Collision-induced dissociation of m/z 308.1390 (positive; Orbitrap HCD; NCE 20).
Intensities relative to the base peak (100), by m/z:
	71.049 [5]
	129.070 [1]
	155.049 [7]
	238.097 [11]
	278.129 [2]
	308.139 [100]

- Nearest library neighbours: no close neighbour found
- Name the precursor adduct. [M+H]+
- Possible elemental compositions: C8H15F2N9O2 (+0.2 ppm), C18H17N3O2 (-1.2 ppm), C13H18ClN7 (+1.6 ppm), C15H18FN3O3 (-4.9 ppm); 16 CHNOPSFCl formulas within 5 ppm
- What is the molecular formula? C18H17N3O2
- Which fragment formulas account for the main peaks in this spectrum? 238.097 C14H12N3O+, 155.049 C11H7O+, 71.049 C4H7O+
- Structure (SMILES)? O=C(Nc1cnn(C2CCOC2)c1)c1cccc2ccccc12
